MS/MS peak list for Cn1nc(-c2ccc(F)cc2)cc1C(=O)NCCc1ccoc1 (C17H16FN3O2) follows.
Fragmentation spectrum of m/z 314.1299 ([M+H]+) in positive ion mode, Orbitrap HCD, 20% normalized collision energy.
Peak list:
  peak_mz abundance     label
=============================
  95.0489         8    C6H7O+
 177.0822         3 C10H10FN2+
 203.0614        10 C11H8FN2O+
 220.0880         2 C11H11FN3O+
 232.0881         4 C12H11FN3O+
 314.1298       100 C17H17FN3O2+
